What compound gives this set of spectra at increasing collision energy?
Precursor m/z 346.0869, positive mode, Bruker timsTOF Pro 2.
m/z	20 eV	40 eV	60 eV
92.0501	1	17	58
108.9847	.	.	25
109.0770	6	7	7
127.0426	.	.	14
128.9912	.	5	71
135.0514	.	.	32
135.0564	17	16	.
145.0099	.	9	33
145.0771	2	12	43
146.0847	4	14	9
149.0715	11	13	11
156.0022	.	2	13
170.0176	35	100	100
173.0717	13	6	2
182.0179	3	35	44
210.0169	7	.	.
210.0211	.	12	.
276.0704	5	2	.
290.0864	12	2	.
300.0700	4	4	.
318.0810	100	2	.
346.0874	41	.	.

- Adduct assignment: [M+H]+
- Based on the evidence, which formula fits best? C16H13ClFN5O
- Compound: 1-(4-chloro-2-fluorophenyl)-5-methyl-N-(4-methylpyridin-2-yl)-1H-1,2,3-triazole-4-carboxamide
- Give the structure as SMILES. N(C(=O)c1nnn(-c2ccc(Cl)cc2F)c1C)c1cc(C)ccn1
